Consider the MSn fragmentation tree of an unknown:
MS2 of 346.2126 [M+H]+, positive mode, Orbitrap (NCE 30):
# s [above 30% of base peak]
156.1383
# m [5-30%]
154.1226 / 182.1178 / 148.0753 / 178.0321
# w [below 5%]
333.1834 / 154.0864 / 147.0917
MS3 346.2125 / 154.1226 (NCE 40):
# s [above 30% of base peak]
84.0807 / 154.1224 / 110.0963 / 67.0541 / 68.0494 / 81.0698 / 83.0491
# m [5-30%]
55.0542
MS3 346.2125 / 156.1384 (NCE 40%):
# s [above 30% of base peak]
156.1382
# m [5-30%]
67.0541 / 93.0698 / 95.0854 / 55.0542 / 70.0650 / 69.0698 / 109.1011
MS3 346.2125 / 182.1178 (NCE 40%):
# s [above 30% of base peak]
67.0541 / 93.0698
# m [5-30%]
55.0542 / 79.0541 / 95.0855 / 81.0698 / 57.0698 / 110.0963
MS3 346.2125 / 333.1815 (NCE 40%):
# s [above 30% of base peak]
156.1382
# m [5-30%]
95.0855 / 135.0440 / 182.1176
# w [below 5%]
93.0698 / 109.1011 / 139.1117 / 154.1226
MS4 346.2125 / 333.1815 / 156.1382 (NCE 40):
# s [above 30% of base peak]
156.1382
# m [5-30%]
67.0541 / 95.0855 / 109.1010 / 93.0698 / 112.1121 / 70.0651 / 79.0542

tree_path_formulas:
C19H28N3O3+, minus C10H12N2O2 gives C9H16NO+
C19H28N3O3+, minus C10H10N2O2 gives C9H18NO+
C19H28N3O3+, minus C9H12N2O gives C10H16NO2+
- Empirical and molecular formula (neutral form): C19H27N3O3
- What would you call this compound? N-{[4-(methylcarbamoyl)phenyl]methyl}-3-(oxan-4-yl)pyrrolidine-1-carboxamide
- What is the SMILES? CNC(=O)c1ccc(CNC(=O)N2CCC(C3CCOCC3)C2)cc1
